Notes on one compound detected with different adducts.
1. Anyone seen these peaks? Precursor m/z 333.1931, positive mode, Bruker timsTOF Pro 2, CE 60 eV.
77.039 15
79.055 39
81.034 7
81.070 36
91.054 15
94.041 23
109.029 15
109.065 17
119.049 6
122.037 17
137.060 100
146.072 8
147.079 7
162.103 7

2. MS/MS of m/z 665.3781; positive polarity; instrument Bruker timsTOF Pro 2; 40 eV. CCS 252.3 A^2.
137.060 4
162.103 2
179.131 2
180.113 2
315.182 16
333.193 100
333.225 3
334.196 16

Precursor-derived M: 332.1858 from 333.1931 as [M+H]+; 332.1854 from 665.3781 as [2M+H]+.
Formula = C17H24N4O3
Fragments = from the [M+H]+ precursor, 137.060 C8H9O2+, 109.065 C7H9O+, 94.041 C4H4N3+, 81.070 C6H9+, 79.055 C6H7+
Smiles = CC(C)c1occc1C(=O)NCC1CC(c2nncn2C)CC1O
